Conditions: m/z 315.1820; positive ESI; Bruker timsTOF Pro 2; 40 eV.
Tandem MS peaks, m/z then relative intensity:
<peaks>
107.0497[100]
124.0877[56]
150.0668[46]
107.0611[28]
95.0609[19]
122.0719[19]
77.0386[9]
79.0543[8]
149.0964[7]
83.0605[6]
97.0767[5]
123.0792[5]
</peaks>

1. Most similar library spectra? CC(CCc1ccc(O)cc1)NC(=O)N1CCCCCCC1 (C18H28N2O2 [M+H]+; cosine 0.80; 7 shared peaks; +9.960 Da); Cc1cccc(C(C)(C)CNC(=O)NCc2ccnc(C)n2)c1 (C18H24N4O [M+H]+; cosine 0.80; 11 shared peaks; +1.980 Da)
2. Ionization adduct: [M+H]+
3. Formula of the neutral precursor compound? C17H22N4O2
4. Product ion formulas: 150.0668 C7H8N3O+; 124.0877 C6H10N3+; 107.0497 C7H7O+
5. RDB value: 9
6. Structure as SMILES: Cc1nccc(CNC(=O)NCc2ccccc2OC(C)C)n1
